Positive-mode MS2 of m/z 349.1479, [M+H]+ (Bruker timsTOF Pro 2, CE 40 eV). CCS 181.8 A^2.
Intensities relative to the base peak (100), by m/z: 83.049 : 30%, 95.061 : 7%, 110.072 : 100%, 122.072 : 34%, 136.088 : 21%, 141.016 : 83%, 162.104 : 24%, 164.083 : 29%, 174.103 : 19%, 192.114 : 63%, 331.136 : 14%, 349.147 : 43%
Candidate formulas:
C18H22FN2O2P (+1.0 ppm), C17H18F2N4O2 (+2.4 ppm), C12H18F6N4O (+6.2 ppm), C10H23F3N6S2 (+8.2 ppm), C16H26ClFN2OS (-9.2 ppm); 70 CHNOPSFCl formulas within 10 ppm
Give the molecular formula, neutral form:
C17H18F2N4O2
Assigned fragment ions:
331.136 C17H17F2N4O+, 141.016 C7H3F2O+, 83.049 C5H7O+
Annotation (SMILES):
Cc1nccc(NC2COCCC2NC(=O)c2cccc(F)c2F)n1
